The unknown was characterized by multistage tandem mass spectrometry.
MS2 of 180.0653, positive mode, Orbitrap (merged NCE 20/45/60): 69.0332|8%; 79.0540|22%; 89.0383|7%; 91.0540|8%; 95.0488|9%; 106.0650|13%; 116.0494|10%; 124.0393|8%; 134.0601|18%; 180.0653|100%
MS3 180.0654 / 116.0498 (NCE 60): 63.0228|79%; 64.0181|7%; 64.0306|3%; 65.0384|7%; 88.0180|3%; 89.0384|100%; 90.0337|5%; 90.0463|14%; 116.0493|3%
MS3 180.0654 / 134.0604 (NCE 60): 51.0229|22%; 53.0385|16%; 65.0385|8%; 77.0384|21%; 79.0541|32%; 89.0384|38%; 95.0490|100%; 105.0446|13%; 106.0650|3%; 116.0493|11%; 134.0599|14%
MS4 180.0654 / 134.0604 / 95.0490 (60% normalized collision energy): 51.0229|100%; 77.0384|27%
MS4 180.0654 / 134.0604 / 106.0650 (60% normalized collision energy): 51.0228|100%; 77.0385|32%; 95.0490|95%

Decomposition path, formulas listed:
C9H10NO3+, minus CH4O3 gives C8H6N+
C9H10NO3+, minus CH2O2 gives C8H8NO+, minus C2HN gives C6H7O+
C9H10NO3+, minus CH2O2 gives C8H8NO+, minus CO gives C7H8N+
Adduct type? [M+H]+. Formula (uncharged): C9H9NO3. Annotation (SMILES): O=C(O)c1cc(C2CC2)[nH]c(=O)c1.
